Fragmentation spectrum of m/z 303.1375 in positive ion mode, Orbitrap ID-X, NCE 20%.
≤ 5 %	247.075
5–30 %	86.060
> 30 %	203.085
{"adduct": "[M+H]+", "formula": "C13H22N2O4S", "neutral_losses": "C4H8 (butene) to 247.075, C5H8O2 (a Boc group, as isobutene + CO2) to 203.085", "smiles": "CC(C)(C)OC(=O)N1CC(O)CC1C(=O)N1CCSC1"}
